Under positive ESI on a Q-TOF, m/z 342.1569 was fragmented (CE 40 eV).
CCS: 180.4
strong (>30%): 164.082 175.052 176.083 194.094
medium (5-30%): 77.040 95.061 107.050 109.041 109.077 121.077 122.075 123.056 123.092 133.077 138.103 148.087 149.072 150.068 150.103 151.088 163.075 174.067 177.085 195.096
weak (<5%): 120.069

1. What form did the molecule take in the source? [M+H]+
2. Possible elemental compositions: C17H19N5O3 (+2.4 ppm), C11H20N9O2P (+5.5 ppm), C14H20F5N3O (-8.9 ppm); 43 CHNOPSFCl formulas within 10 ppm
3. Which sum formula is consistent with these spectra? C17H19N5O3
4. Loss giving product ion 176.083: C8H10N2O2
5. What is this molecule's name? 3-(3-methoxyphenyl)-N-[(2S,3S)-2-(1-methyl-1H-imidazol-2-yl)oxolan-3-yl]-1,2,4-oxadiazol-5-amine
6. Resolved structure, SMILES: COc1cccc(-c2noc(NC3CCOC3c3nccn3C)n2)c1
